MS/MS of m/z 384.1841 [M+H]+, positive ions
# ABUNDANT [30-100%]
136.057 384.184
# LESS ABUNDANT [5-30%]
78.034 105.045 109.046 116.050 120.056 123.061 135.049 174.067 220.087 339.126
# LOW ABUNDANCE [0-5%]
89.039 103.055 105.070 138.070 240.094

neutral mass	383.1758
formula	C20H22FN5O2
neutral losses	C2H7N (dimethylamine or ethylamine) to 339.126
rdbe	12
smiles	CN(C)Cc1cc(CNC(=O)CCc2nc(-c3ccccn3)no2)ccc1F
instrument	Bruker timsTOF Pro 2
collision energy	stepped 20/40/60 eV
ccs	179.4
